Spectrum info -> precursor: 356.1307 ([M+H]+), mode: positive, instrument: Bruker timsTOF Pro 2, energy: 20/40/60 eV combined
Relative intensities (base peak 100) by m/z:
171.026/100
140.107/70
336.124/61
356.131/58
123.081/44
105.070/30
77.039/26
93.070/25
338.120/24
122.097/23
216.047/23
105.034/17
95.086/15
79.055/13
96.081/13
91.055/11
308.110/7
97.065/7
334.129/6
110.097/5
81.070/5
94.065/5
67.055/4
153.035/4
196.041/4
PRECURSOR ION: C17H20F2NO5+
FRAGMENTS: 338.120 C17H18F2NO4+, 336.124 C17H19FNO5+, 171.026 C8H5F2O2+, 140.107 C8H14NO+, 123.081 C8H11O+, 105.070 C8H9+, 93.070 C7H9+, 77.039 C6H5+
NEUTRAL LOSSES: H2O (water) to 338.120, FH (hydrogen fluoride) to 336.124
DIAGNOSTIC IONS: 77.039 = phenyl
FORMULA: C17H19F2NO5
SMILES: O=C(Cc1ccc2c(c1)OC(F)(F)O2)NC1CC(O)C12CCOCC2
NAME: 2-(2,2-difluoro-1,3-dioxaindan-5-yl)-N-[(1R,3R)-3-hydroxy-7-oxaspiro[3.5]nonan-1-yl]acetamide
